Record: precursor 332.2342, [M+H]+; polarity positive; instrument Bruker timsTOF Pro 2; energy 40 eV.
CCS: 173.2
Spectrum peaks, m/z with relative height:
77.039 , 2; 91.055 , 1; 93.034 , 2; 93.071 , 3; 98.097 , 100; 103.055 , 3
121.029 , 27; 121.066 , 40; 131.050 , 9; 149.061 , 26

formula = C19H29N3O2
smiles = CCOc1ccccc1C(=O)N1CCN(CC2CCNCC2)CC1
name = 1-(2-ethoxybenzoyl)-4-[(piperidin-4-yl)methyl]piperazine
